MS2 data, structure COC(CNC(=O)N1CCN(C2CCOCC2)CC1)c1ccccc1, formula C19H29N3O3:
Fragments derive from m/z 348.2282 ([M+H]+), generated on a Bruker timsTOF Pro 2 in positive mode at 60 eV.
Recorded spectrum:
strong (>30%): 99.0924 87.0925 171.1497
medium (5-30%): 70.0659 128.0503 67.0552 84.0690 153.1030
